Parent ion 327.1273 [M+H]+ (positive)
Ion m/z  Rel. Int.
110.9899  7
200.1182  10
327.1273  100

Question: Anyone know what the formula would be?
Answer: C17H18N4OS
Question: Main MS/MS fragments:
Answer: 200.1182 C12H14N3+; 110.9899 C5H3OS+
Question: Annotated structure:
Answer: N#Cc1cccnc1N1CCC(CNC(=O)c2cccs2)CC1
Question: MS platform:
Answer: Orbitrap ID-X
Question: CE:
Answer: NCE 15
